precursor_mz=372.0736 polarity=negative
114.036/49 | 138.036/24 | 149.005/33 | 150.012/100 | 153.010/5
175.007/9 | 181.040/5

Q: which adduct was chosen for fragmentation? [M-H]-
Neutral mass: 373.0805
Give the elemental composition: C16H15ClF3N3O2
Best-matching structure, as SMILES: C1(NC(=O)c2cc3cc(Cl)ccc3[nH]2)CCCN(CC(F)(F)F)C1=O
Which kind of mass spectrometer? Bruker timsTOF Pro 2
CE: 60 eV
Collision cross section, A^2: 186.4
